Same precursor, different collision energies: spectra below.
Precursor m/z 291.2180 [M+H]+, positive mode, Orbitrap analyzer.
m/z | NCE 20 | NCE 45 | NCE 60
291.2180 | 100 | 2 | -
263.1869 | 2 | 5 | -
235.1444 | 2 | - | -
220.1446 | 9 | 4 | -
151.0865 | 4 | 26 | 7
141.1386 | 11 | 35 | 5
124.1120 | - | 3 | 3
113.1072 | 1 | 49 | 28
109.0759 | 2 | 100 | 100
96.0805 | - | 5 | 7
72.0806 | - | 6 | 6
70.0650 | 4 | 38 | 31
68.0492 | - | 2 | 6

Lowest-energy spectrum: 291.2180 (C16H27N4O+) on top. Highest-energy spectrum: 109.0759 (C6H9N2+) on top.
{"fragments": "151.0865 C8H11N2O+; 141.1386 C8H17N2+; 113.1072 C6H13N2+; 109.0759 C6H9N2+; 70.0650 C4H8N+", "formula": "C16H26N4O", "smiles": "Cc1n[nH]c(C)c1CCC(=O)N1CCC(N2CCCC2)C1"}
